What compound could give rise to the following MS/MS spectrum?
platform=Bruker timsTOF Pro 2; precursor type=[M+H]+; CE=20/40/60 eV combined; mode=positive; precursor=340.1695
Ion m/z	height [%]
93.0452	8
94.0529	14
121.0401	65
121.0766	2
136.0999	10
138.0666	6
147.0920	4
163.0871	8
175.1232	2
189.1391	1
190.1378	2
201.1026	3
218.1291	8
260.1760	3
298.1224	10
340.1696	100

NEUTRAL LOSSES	C3H6 (propene) to 298.1224
FORMULA	C16H25N3O3S
SMILES	CC(C)Nc1ccc(C(=O)NC2CCCCC2S(C)(=O)=O)cn1
